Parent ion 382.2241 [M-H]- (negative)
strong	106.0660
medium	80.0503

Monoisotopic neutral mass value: 383.2321
What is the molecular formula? C21H29N5O2
Give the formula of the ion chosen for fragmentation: C21H28N5O2-
Main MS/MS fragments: 106.0660 C7H8N-; 80.0503 C5H6N-
What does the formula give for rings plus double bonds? 10
Q: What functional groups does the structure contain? amide; lactam; pyrazole
Structure, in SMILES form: Cn1cc(C2C(CNC(=O)c3cc[nH]c3C3CC3)CC(=O)N2C(C)(C)C)cn1
MS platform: Bruker timsTOF Pro 2
Energy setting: 60 eV
CCS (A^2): 201.0
